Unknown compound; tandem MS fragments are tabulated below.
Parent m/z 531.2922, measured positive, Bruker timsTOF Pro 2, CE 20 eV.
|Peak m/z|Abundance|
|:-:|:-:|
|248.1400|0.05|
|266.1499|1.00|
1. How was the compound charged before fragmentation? [2M+H]+
2. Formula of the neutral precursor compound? C13H19N3O3
3. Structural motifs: carboxylic acid, amide, piperidine, pyrazole
4. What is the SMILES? Cn1cc(CCC(=O)N2CCCC(C(=O)O)C2)cn1
